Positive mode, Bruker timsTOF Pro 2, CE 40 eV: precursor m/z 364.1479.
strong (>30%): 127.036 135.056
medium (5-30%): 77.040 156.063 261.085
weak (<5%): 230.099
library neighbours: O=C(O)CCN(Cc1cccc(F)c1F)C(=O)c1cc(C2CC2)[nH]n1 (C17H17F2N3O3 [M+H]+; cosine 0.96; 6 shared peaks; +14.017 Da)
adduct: [M+H]+
formula: C18H19F2N3O3
precursor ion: C18H20F2N3O3+
fragments: 261.085 C14H11F2N2O+; 230.099 C11H14F2NO2+; 156.063 C8H8F2N+; 127.036 C7H5F2+
name: methyl 3-[1-(5-cyclopropyl-1H-pyrazol-3-yl)-N-[(2,3-difluorophenyl)methyl]formamido]propanoate
smiles: c1(F)c(F)cccc1CN(CCC(=O)OC)C(=O)c1cc(C2CC2)[nH]n1
